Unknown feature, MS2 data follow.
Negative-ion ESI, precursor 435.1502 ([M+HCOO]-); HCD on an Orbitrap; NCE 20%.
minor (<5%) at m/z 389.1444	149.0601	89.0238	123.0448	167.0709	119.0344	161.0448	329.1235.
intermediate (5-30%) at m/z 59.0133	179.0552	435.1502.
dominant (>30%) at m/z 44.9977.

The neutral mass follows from [M+HCOO]- as 435.1502 - 44.9982 = 390.1520 Da.
61 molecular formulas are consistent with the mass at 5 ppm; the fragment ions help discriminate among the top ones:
C11H19FN10O5 -1.0 ppm, 100%
C17H26O10 -1.5 ppm, 100%
C14H18N10O4 +1.9 ppm, 100%
Equal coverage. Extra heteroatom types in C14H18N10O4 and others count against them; C17H26O10 stands (-1.5 ppm, RDBE 5).
Diagnostic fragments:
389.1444 C17H25O10-, loss of formic acid from the adduct (CH2O2)
179.0552 C6H11O6-, loss of C12H16O6
149.0601 C9H9O2-, loss of C9H18O10
59.0133 C2H3O2-, loss of C16H24O10; acetate or sugar cross-ring ion
44.9977 CHO2-, loss of C17H26O10
Annotation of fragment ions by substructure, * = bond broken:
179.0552 *OC1OC(CO)C(O)C(O)C1O
149.0601 *C1OC=CC2(O)CCC(*)(C)C12
59.0133 *OC(C)=O
Identify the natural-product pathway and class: Terpenoids; Monoterpenoids
Compound: reptoside. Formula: C17H26O10. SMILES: C12C(OC3OC(CO)C(O)C(O)C3O)OC=CC1(O)CCC2(C)OC(C)=O.
